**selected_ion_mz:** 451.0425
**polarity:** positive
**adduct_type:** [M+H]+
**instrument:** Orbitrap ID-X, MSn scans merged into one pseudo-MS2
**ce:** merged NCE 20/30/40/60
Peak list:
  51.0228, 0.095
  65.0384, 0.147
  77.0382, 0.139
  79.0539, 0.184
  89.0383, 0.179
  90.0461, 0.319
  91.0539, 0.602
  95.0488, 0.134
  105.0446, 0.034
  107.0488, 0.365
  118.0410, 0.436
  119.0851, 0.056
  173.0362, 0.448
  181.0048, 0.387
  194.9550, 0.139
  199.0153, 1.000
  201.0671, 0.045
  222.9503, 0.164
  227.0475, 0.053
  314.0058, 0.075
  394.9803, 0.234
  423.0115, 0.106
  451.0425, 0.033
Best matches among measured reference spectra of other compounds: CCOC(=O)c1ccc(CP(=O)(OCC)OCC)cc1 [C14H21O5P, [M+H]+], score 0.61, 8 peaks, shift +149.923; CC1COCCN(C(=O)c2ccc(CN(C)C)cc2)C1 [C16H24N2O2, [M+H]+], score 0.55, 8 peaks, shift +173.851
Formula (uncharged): C19H20BrN2O4P
Assign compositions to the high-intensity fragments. 394.9803 C15H13BrN2O4P+, 107.0488 C7H7O+, 91.0539 C7H7+
Is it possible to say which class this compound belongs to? Benzene and substituted derivatives / Anilides
Q: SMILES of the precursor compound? c1cc(NC(=O)c2ccc(CP(=O)(OCC)OCC)cc2)c(C#N)cc1Br
Name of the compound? Ibrolipim
